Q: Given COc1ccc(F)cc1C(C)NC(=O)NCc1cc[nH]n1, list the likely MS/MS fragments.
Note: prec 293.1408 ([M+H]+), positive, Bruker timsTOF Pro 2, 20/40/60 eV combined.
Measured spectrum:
big peaks [> 30 %]: 153.072 [C9H10FO+]	138.049	103.055	98.072 [C4H8N3+]	81.046
mid-size peaks [5–30 %]: 141.077 [C5H9N4O+]	109.046 [C7H6F+]	77.040
small peaks [≤ 5 %]: 137.041 [C8H6FO+]	123.061 [C8H8F+]
CCS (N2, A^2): 165.4
